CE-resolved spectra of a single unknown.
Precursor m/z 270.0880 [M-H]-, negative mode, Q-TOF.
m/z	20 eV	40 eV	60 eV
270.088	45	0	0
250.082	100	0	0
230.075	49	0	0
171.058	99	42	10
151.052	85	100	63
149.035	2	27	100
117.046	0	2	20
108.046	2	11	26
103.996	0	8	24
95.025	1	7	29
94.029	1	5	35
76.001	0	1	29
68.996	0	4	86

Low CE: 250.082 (C9H11F3N3O2-) most intense. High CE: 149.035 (C7H5N2O2-) most intense.
1. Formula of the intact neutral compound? C9H13F4N3O2
2. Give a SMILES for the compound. NC(=O)C1CC(F)CN1CC(=O)NCC(F)(F)F
